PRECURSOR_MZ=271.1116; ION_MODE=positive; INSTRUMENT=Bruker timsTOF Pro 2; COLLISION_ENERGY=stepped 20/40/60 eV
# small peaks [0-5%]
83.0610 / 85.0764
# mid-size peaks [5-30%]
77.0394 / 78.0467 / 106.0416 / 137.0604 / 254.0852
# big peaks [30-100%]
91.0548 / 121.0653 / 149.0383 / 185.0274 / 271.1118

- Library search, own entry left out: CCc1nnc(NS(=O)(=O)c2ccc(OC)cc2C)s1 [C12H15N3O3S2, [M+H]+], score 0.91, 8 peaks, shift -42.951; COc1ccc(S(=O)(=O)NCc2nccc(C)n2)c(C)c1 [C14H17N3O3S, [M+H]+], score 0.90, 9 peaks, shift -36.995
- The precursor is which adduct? [M+H]+
- Monoisotopic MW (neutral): 270.1038
- Give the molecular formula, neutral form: C12H18N2O3S
- Give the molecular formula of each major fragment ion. 254.0852 C12H16NO3S+, 185.0274 C8H9O3S+, 121.0653 C8H9O+, 106.0416 C7H6O+, 91.0548 C7H7+, 83.0610 C4H7N2+, 78.0467 C6H6+, 77.0394 C6H5+
- Tentative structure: COc1ccc(S(=O)(=O)N2CCC(N)C2)c(C)c1
